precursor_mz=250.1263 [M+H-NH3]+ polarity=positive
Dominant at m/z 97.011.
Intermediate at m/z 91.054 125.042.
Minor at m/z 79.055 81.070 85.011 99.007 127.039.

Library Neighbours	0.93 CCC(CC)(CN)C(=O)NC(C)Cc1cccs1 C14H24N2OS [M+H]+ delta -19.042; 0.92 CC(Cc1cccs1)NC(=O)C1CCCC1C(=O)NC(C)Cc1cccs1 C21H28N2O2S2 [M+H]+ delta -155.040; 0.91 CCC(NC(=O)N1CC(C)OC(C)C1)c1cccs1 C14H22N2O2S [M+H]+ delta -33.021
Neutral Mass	266.1453
Formula	C14H22N2OS
Smiles	CC(Cc1cccs1)N(C)C(=O)CC1(N)CCC1
Instrument	Bruker timsTOF Pro 2
Collision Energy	40 eV
Ccs	151.4
